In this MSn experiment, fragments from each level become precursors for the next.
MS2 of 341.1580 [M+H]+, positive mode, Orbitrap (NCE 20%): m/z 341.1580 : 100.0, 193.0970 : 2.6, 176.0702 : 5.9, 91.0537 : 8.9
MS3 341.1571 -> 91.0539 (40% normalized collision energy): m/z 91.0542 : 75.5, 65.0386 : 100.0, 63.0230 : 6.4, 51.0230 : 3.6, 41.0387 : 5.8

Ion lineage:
C16H20F3N4O+ -(C9H13F3N4O)-> C7H7+
1. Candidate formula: C16H19F3N4O
2. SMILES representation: Cn1c(C(F)(F)F)nn(C2CCN(Cc3ccccc3)CC2)c1=O
